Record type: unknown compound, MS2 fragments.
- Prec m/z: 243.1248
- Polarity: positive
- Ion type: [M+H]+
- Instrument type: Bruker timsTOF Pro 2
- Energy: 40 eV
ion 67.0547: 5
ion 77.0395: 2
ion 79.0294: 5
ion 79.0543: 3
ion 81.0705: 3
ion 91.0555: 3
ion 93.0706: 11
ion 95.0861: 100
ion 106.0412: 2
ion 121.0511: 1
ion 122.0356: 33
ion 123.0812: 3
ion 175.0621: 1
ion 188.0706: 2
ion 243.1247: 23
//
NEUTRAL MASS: 242.1168
PRECURSOR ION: C13H15N4O+
FORMULA: C13H14N4O
GROUPS: pyrimidine
SMILES: c1cc(-c2noc(C3C4CCC3CC4)n2)ncn1
